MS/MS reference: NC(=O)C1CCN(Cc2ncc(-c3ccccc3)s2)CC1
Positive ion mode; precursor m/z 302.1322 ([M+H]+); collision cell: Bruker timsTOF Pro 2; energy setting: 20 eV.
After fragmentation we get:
302.133:79, 285.106:43, 174.038:100, 141.103:59
